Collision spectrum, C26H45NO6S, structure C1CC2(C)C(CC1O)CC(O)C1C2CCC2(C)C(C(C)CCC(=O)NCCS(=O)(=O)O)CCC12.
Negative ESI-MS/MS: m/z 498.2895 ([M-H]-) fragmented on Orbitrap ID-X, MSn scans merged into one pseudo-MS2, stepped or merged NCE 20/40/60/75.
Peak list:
strong (>30%): 79.9571 106.9806 124.0071 498.2874
medium (5-30%): 80.9647
weak (<5%): 94.9806
